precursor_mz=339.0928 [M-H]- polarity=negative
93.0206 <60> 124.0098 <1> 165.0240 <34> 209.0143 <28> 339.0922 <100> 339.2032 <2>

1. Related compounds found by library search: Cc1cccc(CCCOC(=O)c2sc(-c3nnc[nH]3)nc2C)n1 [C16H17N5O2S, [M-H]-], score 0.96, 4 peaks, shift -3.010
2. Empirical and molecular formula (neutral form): C17H16N4O2S
3. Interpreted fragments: 209.0143 C7H5N4O2S-; 165.0240 C6H5N4S-
4. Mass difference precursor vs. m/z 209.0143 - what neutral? C10H10
5. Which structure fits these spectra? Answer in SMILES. Cc1nc(-c2nnc[nH]2)sc1C(=O)OC1(Cc2ccccc2)CC1
6. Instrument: Bruker timsTOF Pro 2
7. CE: 20/40/60 eV combined
8. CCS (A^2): 189.0
